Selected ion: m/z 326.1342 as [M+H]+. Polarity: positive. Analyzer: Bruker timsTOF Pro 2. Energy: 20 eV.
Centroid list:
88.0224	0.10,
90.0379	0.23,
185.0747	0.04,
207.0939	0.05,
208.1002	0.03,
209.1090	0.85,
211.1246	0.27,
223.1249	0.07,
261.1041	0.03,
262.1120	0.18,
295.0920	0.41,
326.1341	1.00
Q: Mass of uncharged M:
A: 325.1260
Q: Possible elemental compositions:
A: C17H24ClNOS (+0.6 ppm), C15H20FN3O2S (+2.8 ppm), C15H17F2N3O3 (+9.6 ppm); 47 CHNOPSFCl formulas within 10 ppm
Q: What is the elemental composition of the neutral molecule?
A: C15H20FN3O2S
Q: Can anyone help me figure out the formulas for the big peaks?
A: 295.0920 C14H16FN2O2S+; 211.1246 C11H16FN2O+; 209.1090 C11H14FN2O+
Q: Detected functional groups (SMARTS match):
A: amide, methoxy, secondary amine, aniline nitrogen, thioether, benzene ring, piperazine
Q: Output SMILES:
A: COc1cc(F)ccc1N1CCN(C(=O)C2CSCN2)CC1
